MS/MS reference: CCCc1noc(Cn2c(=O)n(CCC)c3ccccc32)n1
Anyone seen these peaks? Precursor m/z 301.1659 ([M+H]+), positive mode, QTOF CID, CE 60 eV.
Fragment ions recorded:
# +++, 30-100%
119.0610 [C7H7N2+]
# ++, 5-30%
92.0501,107.0608 [C6H7N2+],135.0558 [C7H7N2O+],147.0559 [C8H7N2O+]
# +, 0-5%
80.0500,90.0342,134.0482 [C7H6N2O+]
